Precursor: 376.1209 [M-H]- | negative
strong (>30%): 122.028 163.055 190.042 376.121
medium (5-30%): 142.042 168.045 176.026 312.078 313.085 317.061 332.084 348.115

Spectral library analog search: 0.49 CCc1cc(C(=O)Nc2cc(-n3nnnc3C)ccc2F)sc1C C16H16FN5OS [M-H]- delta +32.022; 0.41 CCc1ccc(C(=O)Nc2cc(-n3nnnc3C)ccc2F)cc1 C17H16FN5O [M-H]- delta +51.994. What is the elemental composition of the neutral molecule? C20H16FN5O2. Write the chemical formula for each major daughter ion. 168.045 C11H6NO-. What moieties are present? amide; methoxy; benzene ring; aryl fluoride. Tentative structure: COc1ccc(C(=O)Nc2ccc(F)c(-n3nnnc3C)c2)c2ccccc12. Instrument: Orbitrap ID-X. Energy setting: merged NCE 20/30/60.
